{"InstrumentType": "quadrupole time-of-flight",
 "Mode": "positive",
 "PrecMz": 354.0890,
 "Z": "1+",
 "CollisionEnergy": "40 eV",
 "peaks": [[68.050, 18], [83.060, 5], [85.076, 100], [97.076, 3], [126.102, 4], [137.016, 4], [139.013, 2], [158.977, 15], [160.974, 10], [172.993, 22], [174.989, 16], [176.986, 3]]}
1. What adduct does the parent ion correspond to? [M+H]+
2. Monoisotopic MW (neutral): 353.0810
3. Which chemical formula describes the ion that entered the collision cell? C15H18Cl2N5O+
4. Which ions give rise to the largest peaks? 172.993 C8H7Cl2+; 158.977 C7H5Cl2+; 85.076 C4H9N2+; 83.060 C4H7N2+; 68.050 C4H6N+
5. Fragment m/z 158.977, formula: C7H5Cl2+
6. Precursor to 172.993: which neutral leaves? C7H11N5O
7. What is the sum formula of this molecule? C15H17Cl2N5O
8. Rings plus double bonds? 9
9. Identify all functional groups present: amide, primary amine, benzene ring, pyrrolidine, aryl chloride
10. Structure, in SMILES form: NC1CN(C(=O)CCc2ccc(Cl)cc2Cl)CC1n1ccnn1
